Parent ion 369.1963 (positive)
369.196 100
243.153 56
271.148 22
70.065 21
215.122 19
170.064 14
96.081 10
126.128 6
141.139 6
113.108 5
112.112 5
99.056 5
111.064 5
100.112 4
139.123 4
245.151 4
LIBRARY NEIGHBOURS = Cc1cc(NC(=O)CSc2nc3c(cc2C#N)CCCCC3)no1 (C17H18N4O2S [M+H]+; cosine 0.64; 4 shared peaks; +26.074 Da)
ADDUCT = [M+H]+
CANDIDATE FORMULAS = C17H28N4O3S (+2.2 ppm), C15H30FN2O5P (+3.8 ppm), C15H25FN8S (-4.5 ppm), C9H24F4N8O3 (-4.7 ppm), C14H32N4O3S2 (-7.0 ppm); 53 CHNOPSFCl formulas within 10 ppm
FORMULA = C17H28N4O3S
SMILES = CCN(CC)C1CCN(C(=O)CSC(C)C(=O)Nc2cc(C)on2)C1
INSTRUMENT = Bruker timsTOF Pro 2
COLLISION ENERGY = stepped 20/40/60 eV
CCS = 180.3
